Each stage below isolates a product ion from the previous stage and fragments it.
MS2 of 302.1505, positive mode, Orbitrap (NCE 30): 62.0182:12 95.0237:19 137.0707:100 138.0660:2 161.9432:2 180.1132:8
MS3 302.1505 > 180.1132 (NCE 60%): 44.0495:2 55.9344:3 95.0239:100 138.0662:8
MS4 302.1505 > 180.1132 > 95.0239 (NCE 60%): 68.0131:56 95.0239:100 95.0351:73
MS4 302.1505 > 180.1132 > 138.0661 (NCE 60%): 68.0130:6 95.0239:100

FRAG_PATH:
C16H20N3O3+ -(C7H6O2)-> C9H14N3O+ -(C5H11N)-> C4H3N2O+
C16H20N3O3+ -(C7H6O2)-> C9H14N3O+ -(C3H6)-> C6H8N3O+
ADDUCT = [M+H]+
FORMULA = C16H19N3O3
SMILES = CC(C)n1cc(C(=O)N2CCOc3cc(O)ccc3C2)cn1
NAME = 4-[1-(propan-2-yl)-1H-pyrazole-4-carbonyl]-2,3,4,5-tetrahydro-1,4-benzoxazepin-8-ol
